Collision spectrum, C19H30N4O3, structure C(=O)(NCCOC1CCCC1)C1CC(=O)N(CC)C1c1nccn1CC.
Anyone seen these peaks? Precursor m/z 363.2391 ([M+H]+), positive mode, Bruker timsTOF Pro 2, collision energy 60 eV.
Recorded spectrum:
> 82.065   20
> 97.076   61
> 107.061   40
> 112.076   58
> 133.076   38
> 135.092   100
> 138.055   36
> 163.088   21
Ion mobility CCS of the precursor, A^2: 194.7
